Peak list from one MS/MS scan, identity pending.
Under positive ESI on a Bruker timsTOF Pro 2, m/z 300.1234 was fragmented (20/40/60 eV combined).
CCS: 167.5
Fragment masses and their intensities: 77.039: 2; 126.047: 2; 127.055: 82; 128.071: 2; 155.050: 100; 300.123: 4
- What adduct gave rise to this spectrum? [M+H]+
- Molecular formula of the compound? C17H17NO4
- Any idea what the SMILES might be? O=C(O)CC1CN(C(=O)c2ccc3ccccc3c2)CCO1
- Identify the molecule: 2-[4-(naphthalene-2-carbonyl)morpholin-2-yl]acetic acid
